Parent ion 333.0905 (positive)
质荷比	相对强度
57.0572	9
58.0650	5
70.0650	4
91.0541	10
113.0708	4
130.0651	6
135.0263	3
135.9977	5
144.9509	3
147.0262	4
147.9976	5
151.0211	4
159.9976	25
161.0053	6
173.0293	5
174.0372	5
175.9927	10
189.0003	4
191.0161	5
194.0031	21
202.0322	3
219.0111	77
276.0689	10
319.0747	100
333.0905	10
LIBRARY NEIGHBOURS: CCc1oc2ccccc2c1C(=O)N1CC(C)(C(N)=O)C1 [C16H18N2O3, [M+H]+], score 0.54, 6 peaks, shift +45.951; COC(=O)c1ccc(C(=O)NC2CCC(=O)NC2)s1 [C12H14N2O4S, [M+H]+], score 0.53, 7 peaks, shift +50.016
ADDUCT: [M+H]+
CANDIDATE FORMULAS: C16H16N2O4S (+0.4 ppm), C19H12F4O (+2.4 ppm), C12H23F2O2PS2 (-3.9 ppm); 46 CHNOPSFCl formulas within 5 ppm
FORMULA: C16H16N2O4S
FRAGMENTS: 319.0747 C15H15N2O4S+, 276.0689 C14H14NO3S+, 219.0111 C11H7O3S+, 175.9927 C9H4O2S+, 159.9976 C9H4OS+
SMILES: CC1CN(C(=O)c2cc3c(C(=O)OC)cccc3s2)CC(=O)N1
INSTRUMENT: Orbitrap ID-X
COLLISION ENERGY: stepped or merged NCE 15/20/60
